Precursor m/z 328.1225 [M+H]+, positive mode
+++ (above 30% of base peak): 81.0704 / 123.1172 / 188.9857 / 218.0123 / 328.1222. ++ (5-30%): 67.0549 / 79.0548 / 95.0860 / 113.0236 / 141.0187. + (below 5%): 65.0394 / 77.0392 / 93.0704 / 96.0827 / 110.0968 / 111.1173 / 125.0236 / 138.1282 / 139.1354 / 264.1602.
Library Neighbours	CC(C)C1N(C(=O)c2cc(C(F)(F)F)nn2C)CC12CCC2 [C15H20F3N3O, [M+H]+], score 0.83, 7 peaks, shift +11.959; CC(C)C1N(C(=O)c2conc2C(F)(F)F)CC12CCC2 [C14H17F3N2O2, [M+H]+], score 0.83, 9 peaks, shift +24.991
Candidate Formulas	C8H19ClFN9S (-1.4 ppm), C15H21NO5S (+3.6 ppm), C7H17F4N5O5 (-4.2 ppm), C13H15F6N3 (-5.5 ppm), C19H13N5O (+9.8 ppm); 46 CHNOPSFCl formulas within 10 ppm
Formula	C15H21NO5S
Fragments	218.0123 C7H8NO5S+; 123.1172 C9H15+; 81.0704 C6H9+
Groups	ester, methoxy, sulfonamide, piperidine, furan
Smiles	COC(=O)c1coc(S(=O)(=O)N2CCCC3(CCCC3)C2)c1
Name	methyl 5-{7-azaspiro[4.5]decane-7-sulfonyl}furan-3-carboxylate
Instrument	Bruker timsTOF Pro 2
Collision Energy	20/40/60 eV combined
